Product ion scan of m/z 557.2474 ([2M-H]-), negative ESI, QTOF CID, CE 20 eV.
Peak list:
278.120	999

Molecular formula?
C15H18FNO3
